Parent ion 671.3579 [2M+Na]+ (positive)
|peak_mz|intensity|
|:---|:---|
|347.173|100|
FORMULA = C20H24N2O2
FRAGMENTS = 347.173 C20H24N2NaO2+
RDBE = 10
INSTRUMENT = Bruker timsTOF Pro 2
COLLISION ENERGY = 20 eV
CCS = 262.6
